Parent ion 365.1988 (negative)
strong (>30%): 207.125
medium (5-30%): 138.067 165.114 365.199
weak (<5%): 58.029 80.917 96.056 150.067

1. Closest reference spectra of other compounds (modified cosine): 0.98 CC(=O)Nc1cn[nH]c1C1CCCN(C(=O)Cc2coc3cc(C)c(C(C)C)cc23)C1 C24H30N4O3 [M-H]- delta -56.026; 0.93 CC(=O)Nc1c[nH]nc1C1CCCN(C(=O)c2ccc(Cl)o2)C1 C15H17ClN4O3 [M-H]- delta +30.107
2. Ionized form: [M-H]-
3. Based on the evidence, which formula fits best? C21H26N4O2
4. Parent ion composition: C21H25N4O2-
5. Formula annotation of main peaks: 207.125 C10H15N4O-, 165.114 C8H13N4-, 138.067 C6H8N3O-
6. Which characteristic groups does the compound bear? amide, benzene ring, piperidine, pyrazole
7. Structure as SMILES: C1CCC(c2[nH]ncc2NC(C)=O)CN1C(=O)C1CCCc2ccccc21
8. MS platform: Orbitrap ID-X
9. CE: NCE 20/30/60 merged
